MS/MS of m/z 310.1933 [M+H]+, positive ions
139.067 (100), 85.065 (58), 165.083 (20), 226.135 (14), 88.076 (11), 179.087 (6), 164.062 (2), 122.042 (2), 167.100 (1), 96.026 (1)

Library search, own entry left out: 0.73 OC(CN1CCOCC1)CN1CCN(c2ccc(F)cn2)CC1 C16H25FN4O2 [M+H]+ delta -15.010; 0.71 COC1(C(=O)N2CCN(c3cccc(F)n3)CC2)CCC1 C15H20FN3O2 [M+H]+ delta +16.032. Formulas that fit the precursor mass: C13H25F2N3O3 (-1.2 ppm), C16H24FN3O2 (+2.5 ppm), C13H28FN3O2S (-8.4 ppm); 14 CHNOPSFCl formulas within 10 ppm. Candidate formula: C16H24FN3O2. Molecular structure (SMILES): Fc1ccc(N2CCN(CCOC3CCCCO3)CC2)nc1. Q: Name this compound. 1-(5-fluoropyridin-2-yl)-4-[2-(oxan-2-yloxy)ethyl]piperazine. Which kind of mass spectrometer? Bruker timsTOF Pro 2. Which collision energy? 40 eV. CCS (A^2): 171.9.
